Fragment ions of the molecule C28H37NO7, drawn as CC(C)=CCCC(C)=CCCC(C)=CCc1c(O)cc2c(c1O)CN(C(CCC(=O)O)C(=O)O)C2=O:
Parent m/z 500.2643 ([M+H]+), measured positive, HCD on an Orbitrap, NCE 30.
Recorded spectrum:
69.0697 5 C5H9+
81.0698 9 C6H9+
95.0855 8 C7H11+
123.1167 5 C9H15+
137.1325 13 C10H17+
178.0501 7 C9H8NO3+
216.0659 32 C12H10NO3+
244.0606 25 C13H10NO4+
262.0710 100 C13H12NO5+
270.1129 6 C16H16NO3+
272.1282 16 C16H18NO3+
290.0661 24 C14H12NO6+
308.0768 4 C14H14NO7+
316.1186 5 C17H18NO5+
318.1338 19 C17H20NO5+
330.1337 6 C18H20NO5+
340.1911 7 C21H26NO3+
386.1964 7 C22H28NO5+
408.2535 73 C26H34NO3+
454.2585 9 C27H36NO5+
